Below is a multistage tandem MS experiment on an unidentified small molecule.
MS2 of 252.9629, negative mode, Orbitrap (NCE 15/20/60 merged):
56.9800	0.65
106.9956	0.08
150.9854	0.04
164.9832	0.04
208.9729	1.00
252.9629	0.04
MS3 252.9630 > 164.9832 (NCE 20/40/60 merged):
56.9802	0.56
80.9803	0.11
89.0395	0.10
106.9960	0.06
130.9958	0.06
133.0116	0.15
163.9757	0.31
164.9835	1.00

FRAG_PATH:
C10H5O4S2- -(C2O4)-> C8H5S2-
Adduct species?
[M-H]-
Suggest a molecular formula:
C10H6O4S2
Any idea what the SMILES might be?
O=C(O)c1ccc(-c2ccc(C(=O)O)s2)s1
